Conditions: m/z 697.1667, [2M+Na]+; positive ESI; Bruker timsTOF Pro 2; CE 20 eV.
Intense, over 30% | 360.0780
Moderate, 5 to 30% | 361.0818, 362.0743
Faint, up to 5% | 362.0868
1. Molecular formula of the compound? C18H15N3O2S
2. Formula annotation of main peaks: 360.0780 C18H15N3NaO2S+
3. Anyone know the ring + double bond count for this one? 13
